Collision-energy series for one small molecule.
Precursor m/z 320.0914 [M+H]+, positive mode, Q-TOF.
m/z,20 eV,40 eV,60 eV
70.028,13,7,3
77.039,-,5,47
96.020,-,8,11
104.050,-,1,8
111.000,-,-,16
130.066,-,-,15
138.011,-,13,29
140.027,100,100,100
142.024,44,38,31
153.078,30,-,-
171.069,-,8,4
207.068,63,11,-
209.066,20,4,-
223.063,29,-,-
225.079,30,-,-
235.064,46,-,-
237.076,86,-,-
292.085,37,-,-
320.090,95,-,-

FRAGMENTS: 237.076 C13H9N4O+, 235.064 C12H12ClN2O+, 225.079 C11H14ClN2O+, 223.063 C11H12ClN2O+, 207.068 C11H12ClN2+, 140.027 C7H7ClN+, 138.011 C7H5ClN+, 130.066 C9H8N+
FORMULA: C14H14ClN5O2
SMILES: N(C)(C(=O)c1c[nH]nn1)C1CCN(c2ccccc2Cl)C1=O
